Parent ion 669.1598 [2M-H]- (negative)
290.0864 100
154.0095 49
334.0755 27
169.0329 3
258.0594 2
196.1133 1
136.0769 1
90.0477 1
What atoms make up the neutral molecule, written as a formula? C16H17NO5S
What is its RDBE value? 9
Structure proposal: COc1ccccc1N(C)S(=O)(=O)c1cccc(CC(=O)O)c1
Putative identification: 2-{3-[(2-methoxyphenyl)(methyl)sulfamoyl]phenyl}acetic acid
Instrument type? Bruker timsTOF Pro 2
CE: 20/40/60 eV combined
Collision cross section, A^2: 244.1
